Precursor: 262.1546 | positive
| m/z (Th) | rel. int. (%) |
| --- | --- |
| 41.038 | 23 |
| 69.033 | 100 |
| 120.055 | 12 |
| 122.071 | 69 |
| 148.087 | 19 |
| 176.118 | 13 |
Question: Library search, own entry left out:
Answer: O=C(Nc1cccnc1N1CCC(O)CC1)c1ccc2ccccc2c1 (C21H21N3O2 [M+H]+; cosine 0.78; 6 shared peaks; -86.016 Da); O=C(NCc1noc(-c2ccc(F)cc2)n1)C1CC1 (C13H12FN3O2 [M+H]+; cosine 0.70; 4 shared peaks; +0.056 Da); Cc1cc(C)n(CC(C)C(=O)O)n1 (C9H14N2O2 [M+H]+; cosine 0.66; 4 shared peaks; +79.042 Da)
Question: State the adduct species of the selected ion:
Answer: [M+H]+
Question: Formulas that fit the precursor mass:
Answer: C14H19N3O2 (-1.5 ppm), C9H20ClN7 (+1.7 ppm), C9H19F4N3O (+3.4 ppm), C7H19N9S (-4.2 ppm), C7H16FN9O (+4.4 ppm)
Question: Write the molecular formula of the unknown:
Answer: C14H19N3O2
Question: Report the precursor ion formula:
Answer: C14H20N3O2+
Question: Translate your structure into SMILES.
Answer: O=C(Nc1cccnc1N1CCC(O)CC1)C1CC1
Question: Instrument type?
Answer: Orbitrap ID-X
Question: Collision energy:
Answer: 60% (normalized)
